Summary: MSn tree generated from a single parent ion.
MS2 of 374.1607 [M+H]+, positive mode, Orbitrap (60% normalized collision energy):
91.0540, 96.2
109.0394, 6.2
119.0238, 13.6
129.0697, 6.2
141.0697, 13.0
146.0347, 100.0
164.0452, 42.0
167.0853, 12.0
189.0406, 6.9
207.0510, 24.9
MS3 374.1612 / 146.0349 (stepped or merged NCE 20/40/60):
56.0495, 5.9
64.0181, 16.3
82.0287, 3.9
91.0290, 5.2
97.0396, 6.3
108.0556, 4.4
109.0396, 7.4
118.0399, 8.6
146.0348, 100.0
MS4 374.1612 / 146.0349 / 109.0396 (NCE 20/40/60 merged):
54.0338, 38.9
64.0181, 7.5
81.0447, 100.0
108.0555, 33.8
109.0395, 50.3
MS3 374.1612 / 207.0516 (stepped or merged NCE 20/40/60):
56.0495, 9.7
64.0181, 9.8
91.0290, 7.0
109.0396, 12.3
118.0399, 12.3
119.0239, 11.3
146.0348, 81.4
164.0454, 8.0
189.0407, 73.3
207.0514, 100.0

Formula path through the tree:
C21H20N5O2+, minus C14H16N2O gives C7H4N3O+
FORMULA	C21H19N5O2
SMILES	NC(=O)c1cnn2c(C(=O)N3C4C=C(c5ccccc5)CC3CC4)ccnc12
